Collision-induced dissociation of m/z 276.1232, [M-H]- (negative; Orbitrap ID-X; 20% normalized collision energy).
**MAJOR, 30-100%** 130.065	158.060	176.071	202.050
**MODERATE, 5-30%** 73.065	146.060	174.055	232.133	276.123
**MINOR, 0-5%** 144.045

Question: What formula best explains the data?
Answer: C15H19NO4
Question: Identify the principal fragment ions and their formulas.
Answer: 202.050 C11H8NO3-; 176.071 C10H10NO2-; 130.065 C9H8N-
Question: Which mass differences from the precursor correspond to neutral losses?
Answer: C5H8O2 (a Boc group, as isobutene + CO2) to 176.071
Question: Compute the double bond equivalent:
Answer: 7
Question: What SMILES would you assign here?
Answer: CC(C)(C)OC(=O)N1c2ccccc2CCC1C(=O)O
